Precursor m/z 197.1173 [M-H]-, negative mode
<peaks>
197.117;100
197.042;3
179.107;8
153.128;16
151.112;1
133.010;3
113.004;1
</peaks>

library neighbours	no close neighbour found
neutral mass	198.1256
formula	C11H18O3
fragments	179.107 C11H15O2-; 153.128 C10H17O-
groups	carboxylic acid; alcohol
smiles	O=C(O)C1CC(O)(C2CCCCC2)C1
instrument	Orbitrap ID-X
collision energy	NCE 20
